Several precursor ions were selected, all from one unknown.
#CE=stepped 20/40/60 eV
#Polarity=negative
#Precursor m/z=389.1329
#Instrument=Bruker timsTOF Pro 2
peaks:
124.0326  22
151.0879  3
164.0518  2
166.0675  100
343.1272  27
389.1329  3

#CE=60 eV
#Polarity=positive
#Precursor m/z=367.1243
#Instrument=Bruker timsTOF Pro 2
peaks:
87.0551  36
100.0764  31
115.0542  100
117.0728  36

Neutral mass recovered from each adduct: 344.1347 from 389.1329 as [M+HCOO]-, 344.1351 from 367.1243 as [M+Na]+.
What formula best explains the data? C16H19F3N2O3
What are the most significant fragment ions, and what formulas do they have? from the [M+Na]+ precursor, 117.0728 C6H10FO+; 115.0542 C9H7+; 100.0764 C5H10NO+; 87.0551 C3H7N2O+
Identity: N-[3-(difluoromethoxy)cyclopentyl]-8-fluoro-2,3,4,5-tetrahydro-1,4-benzoxazepine-4-carboxamide
Translate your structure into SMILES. O=C(NC1CCC(OC(F)F)C1)N1CCOc2cc(F)ccc2C1
